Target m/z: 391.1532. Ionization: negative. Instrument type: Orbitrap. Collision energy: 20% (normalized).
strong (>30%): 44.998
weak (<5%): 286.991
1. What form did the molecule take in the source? [M+HCOO]-
2. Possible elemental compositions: C16H19FN6O2 (-1.0 ppm), C16H27O6P (+1.4 ppm), C13H28FO7P (-1.9 ppm), C19H26N2S2 (+3.6 ppm); 36 CHNOPSFCl formulas within 5 ppm
3. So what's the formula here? C16H19FN6O2
4. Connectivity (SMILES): Cc1nnnn1-c1ccc(C(=O)N2CCCC2C(=O)N(C)C)c(F)c1
